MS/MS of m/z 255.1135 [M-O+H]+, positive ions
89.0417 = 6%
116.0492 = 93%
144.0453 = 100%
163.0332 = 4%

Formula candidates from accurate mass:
C15H14N2O3 (+2.6 ppm), C13H11FN6 (-6.6 ppm), C10H20FO5P (-7.8 ppm), C15H17ClF2 (+9.1 ppm); 28 CHNOPSFCl formulas within 10 ppm
Empirical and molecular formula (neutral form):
C15H14N2O3
Molecular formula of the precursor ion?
C15H15N2O2+
Give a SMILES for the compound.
Cc1ccc(C(=O)O)cc1NC(=O)Cc1ccncc1
Which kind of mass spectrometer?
Bruker timsTOF Pro 2
Collision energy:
40 eV
CCS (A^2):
157.9
